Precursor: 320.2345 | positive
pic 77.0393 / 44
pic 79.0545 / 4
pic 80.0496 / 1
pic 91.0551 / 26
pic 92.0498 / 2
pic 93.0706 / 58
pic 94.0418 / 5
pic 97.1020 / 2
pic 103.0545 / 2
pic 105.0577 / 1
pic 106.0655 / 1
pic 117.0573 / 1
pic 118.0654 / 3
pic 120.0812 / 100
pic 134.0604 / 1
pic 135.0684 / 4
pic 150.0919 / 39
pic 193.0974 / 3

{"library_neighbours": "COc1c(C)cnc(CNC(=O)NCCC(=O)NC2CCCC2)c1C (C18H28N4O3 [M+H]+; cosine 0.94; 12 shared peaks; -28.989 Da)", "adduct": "[M+H]+", "formula": "C18H29N3O2", "name": "1-cycloheptyl-3-[(4-methoxy-3,5-dimethylpyridin-2-yl)methyl]-1-methylurea", "smiles": "COc1c(C)cnc(CNC(=O)N(C)C2CCCCCC2)c1C", "instrument": "Bruker timsTOF Pro 2", "collision_energy": "60 eV", "ccs": "184.6"}
